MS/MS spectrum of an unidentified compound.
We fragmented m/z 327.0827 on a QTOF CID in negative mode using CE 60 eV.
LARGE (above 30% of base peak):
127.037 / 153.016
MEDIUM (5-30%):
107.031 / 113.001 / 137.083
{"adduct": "[M+Cl]-", "formula": "C14H14F2N4O", "smiles": "O=C(Cc1ccc(F)c(F)c1)Nc1nnc2n1CCCC2", "name": "2-(3,4-difluorophenyl)-N-{5H,6H,7H,8H-[1,2,4]triazolo[4,3-a]pyridin-3-yl}acetamide"}
